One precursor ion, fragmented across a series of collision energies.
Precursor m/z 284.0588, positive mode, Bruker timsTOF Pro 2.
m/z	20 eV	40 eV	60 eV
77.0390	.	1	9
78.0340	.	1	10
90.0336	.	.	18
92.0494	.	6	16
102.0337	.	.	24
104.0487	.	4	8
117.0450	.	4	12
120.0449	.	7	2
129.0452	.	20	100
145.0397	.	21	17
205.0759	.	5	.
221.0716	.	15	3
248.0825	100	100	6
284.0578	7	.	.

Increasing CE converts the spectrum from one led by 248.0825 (C15H10N3O+) to one led by 129.0452 (C8H5N2+).
1. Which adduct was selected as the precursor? [M+H]+
2. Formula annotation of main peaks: 248.0825 C15H10N3O+, 145.0397 C8H5N2O+, 129.0452 C8H5N2+, 117.0450 C7H5N2+, 102.0337 C7H4N+, 78.0340 C5H4N+
3. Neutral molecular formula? C15H10ClN3O
4. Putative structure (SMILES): O=c1[nH]c(C(Cl)=Cc2cccnc2)nc2ccccc12
